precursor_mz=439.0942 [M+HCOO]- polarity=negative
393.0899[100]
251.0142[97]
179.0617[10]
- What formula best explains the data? C18H20Cl2N4O2
- Which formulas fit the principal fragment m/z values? 393.0899 C18H19Cl2N4O2-; 179.0617 C12H7N2-
- Which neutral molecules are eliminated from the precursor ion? CH2O2 (formic acid from the adduct) to 393.0899
- Proposed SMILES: CC(C)C(NC(=O)c1nn(-c2ccc(Cl)cc2Cl)c2c1CCC2)C(N)=O
- Which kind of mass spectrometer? Bruker timsTOF Pro 2
- Energy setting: 20/40/60 eV combined
- Collision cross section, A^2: 276.3
